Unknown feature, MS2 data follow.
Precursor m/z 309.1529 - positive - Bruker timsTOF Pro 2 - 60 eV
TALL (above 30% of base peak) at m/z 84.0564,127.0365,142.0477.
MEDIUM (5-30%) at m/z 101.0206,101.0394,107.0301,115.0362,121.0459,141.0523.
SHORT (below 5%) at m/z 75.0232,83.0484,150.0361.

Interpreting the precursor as [M+H]+ gives M = 309.1529 - 1.0073, i.e. 308.1456 Da.
The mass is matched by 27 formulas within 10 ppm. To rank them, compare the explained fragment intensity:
C15H18F2N4O +2.5 ppm, 100%
C8H15F3N10 +7.5 ppm, 89%
C12H19F3N4O2 -1.3 ppm, 79%
C12H22F2N4OS -8.5 ppm, 79%
C13H23F2N2O2P -2.9 ppm, 58%
C8H15F3N10 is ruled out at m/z 150.0361, a fragment that C15H18F2N4O explains as C8H5FNO+.
Scoring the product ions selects C15H18F2N4O (mass error +2.5 ppm, RDBE 8).
Main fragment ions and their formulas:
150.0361 C8H5FNO+, loss of C7H14FN3
142.0477 C7H6F2N+, loss of C8H13N3O
127.0365 C7H5F2+, loss of C8H14N4O
115.0362 C6H5F2+, loss of C9H14N4O
84.0564 C3H6N3+, loss of C12H13F2NO
What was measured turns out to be Cn1nncc1C(=O)NC(c1ccc(F)cc1F)C(C)(C)C, i.e. C15H18F2N4O.
